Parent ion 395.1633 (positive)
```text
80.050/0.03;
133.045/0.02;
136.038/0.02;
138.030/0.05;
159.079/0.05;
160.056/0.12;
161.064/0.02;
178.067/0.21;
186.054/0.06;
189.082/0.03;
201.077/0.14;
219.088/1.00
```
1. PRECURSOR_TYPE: [M+H]+
2. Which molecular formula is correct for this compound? C20H19FN6O2
3. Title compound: Nanatinostat
4. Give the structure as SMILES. O=C(NO)c1cnc(N2CC3C(C2)C3NCc2ccc3cc(F)ccc3n2)nc1
5. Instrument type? Orbitrap ID-X
6. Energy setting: stepped or merged NCE 15/20/60
